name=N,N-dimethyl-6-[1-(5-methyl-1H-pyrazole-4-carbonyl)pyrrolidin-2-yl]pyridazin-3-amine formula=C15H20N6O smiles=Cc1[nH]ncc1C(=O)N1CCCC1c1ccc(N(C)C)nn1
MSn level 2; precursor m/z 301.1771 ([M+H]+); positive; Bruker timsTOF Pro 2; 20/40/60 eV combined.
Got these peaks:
176.119 100
301.178 76
193.146 35
161.096 16
109.040 12
133.078 12
118.058 8
132.069 8
164.119 8
131.062 6
160.088 6
174.104 5
106.066 4
132.082 4
124.088 4
219.125 3
91.055 3
146.073 2
